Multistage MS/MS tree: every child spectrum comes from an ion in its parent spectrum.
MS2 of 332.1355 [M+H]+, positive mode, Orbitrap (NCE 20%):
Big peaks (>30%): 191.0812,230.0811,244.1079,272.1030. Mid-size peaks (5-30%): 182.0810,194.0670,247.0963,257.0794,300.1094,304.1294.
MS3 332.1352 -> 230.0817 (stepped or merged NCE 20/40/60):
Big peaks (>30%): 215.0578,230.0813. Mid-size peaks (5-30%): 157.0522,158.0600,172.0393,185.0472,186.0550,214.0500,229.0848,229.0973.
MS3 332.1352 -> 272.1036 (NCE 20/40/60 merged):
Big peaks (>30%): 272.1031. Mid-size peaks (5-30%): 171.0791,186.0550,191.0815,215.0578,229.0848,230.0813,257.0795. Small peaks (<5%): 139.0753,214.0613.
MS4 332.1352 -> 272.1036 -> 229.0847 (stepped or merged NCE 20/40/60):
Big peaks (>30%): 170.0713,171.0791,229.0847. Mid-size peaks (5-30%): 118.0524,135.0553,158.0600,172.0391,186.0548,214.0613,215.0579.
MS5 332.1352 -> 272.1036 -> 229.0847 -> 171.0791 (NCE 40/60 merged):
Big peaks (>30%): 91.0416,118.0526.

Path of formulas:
C15H18N5O4+ -(C2H6N4O)-> C13H12NO3+
C15H18N5O4+ -(CH4N2O)-> C14H14N3O3+ -(HN3)-> C14H13O3+ -(C2H2O2)-> C12H11O+
Formula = C15H17N5O4
Smiles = COc1cc(OC)ccc1C1C(C(=O)OC)=C(C)Nc2nnnn21
